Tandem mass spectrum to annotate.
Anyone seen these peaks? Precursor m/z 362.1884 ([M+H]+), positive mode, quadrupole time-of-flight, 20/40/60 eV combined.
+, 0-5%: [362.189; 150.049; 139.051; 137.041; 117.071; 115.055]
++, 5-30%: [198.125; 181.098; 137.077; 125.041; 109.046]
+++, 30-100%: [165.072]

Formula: C19H24FN3O3
Smiles: CCCc1noc(CCCC(=O)NC2CCCOc3cc(F)ccc32)n1
